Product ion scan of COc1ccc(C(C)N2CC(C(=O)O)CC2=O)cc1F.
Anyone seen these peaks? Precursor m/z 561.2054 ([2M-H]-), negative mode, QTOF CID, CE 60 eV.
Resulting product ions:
280.0989 <100> <C14H15FNO4-> / 236.1091 <59> <C13H15FNO2-> / 194.0623 <20> <C10H9FNO2-> / 250.0888 <15> <C13H13FNO3-> / 125.0401 <10> / 99.0074 <3> <C4H3O3->
